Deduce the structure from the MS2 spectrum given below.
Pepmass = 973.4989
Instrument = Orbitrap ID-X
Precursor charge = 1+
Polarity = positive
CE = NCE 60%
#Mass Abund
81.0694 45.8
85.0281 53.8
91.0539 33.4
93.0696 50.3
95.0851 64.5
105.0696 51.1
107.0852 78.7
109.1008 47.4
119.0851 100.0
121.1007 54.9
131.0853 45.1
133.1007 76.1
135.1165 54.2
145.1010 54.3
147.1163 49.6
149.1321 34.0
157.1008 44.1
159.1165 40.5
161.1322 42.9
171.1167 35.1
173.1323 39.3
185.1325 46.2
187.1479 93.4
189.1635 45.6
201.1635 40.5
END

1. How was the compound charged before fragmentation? [M+H]+
2. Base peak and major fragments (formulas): 85.0281 C4H5O2+; 81.0694 C6H9+
3. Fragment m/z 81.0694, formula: C6H9+
4. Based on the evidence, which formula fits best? C48H76O20
5. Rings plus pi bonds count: 11
6. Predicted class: Lipids and lipid-like molecules / Steroids and steroid derivatives
7. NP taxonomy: Terpenoids / Triterpenoids / Lupane triterpenoids
8. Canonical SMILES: C=C(C)C1CCC2(C(=O)OC3OC(COC4OC(CO)C(OC5OC(C)C(O)C(O)C5O)C(O)C4O)C(O)C(O)C3O)CCC3(C)C(CC(O)C4C5(C)C(CC(=O)O)OC(C)(C)C5CCC43C)C12
9. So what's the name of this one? Isochiisanoside
